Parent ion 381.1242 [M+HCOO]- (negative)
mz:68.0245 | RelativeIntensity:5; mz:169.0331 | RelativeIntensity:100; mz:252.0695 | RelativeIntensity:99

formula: C15H20N4O3S
fragments: 252.0695 C12H14NO3S-, 169.0331 C8H9O2S-, 68.0245 C2H2N3-
smiles: CCc1ccc(S(=O)(=O)N2CCC(O)(Cn3ccnn3)C2)cc1
instrument: Bruker timsTOF Pro 2
collision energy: 40 eV
ccs: 181.8
